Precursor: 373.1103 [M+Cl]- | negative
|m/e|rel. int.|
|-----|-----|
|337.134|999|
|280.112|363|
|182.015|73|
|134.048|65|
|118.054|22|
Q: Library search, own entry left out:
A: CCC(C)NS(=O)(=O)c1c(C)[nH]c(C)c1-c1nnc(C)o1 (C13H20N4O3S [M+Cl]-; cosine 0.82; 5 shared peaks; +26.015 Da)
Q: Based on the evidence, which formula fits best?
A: C15H22N4O3S
Q: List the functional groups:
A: sulfonamide; piperidine
Q: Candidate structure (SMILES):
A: Cc1nnc(-c2c(C)[nH]c(C)c2S(=O)(=O)N2CCCC(C)C2)o1
Q: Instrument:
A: Orbitrap ID-X, MSn scans merged into one pseudo-MS2
Q: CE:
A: NCE 15/20/40/60 merged
